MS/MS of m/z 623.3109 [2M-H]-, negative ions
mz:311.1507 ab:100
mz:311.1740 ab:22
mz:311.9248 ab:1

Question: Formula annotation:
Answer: C17H20N4O2
Question: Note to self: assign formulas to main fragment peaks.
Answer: 311.1507 C17H19N4O2-
Question: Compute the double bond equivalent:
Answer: 10
Question: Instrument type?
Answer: Bruker timsTOF Pro 2
Question: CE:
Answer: 40 eV
Question: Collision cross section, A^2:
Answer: 251.7
